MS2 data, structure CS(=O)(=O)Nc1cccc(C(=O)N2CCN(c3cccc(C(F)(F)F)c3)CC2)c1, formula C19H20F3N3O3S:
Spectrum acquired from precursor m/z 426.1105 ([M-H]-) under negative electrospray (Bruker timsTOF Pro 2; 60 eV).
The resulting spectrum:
76.9703 (15), 126.0354 (41), 134.0612 (14), 146.0418 (20), 160.0383 (8), 161.0726 (29), 186.0536 (100), 346.1186 (46)
